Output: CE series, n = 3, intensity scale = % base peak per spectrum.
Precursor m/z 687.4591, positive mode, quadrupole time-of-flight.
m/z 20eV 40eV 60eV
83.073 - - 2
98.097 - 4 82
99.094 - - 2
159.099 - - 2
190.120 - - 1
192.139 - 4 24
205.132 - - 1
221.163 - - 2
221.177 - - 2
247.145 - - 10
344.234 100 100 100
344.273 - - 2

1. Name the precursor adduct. [2M+H]+
2. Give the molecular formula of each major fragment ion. 344.234 C20H30N3O2+; 192.139 C12H18NO+; 98.097 C6H12N+
3. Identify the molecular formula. C20H29N3O2
4. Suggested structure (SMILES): C#CC(NC(=O)NCc1ccc(OC2CCN(C)CC2)cc1)C(C)C
